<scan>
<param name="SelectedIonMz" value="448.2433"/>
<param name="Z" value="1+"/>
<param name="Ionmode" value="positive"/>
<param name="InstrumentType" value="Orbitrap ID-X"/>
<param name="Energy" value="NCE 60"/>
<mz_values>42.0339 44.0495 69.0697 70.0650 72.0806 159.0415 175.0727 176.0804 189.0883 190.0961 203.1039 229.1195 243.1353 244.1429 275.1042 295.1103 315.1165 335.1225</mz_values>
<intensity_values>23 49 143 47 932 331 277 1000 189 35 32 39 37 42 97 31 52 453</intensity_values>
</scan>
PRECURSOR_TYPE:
[M+H]+
Give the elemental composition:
C22H28F3N7
Present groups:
tertiary amine; benzene ring; imidazole; pyrimidine; trifluoromethyl
Identify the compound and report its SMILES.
CC(C1CC1)n1cnc2c(NCc3cccc(C(F)(F)F)c3)nc(NCCN(C)C)nc21
